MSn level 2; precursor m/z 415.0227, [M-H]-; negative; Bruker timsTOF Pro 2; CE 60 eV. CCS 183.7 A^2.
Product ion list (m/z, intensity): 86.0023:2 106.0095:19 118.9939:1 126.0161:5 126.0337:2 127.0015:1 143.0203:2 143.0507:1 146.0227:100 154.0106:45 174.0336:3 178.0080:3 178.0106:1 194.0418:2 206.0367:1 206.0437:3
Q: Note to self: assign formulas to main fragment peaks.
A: 154.0106 C7H2F2NO-; 146.0227 C6H3F3N-; 106.0095 C6HFN-
Q: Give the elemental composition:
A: C18H13Cl2F3N2O2
Q: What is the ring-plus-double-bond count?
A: 11
Q: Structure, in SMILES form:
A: O=C(Nc1ccc(F)c(F)c1F)C1CCCN1C(=O)c1cc(Cl)ccc1Cl
